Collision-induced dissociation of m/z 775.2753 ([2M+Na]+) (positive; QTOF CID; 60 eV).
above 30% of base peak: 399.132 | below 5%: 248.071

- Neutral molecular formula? C22H20N2O4
- Output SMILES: O=C(O)C1CCN(C(=O)c2ccccc2-c2ncc(-c3ccccc3)o2)CC1
